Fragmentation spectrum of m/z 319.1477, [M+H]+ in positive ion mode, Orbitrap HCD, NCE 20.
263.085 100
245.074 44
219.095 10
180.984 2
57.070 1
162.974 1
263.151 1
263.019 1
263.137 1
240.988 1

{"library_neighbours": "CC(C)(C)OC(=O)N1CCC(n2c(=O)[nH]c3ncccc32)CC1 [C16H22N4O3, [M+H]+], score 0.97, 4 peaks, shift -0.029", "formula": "C17H22N2O2S", "smiles": "CC(C)(C)OC(=O)N1CCC(c2nc3ccccc3s2)CC1"}
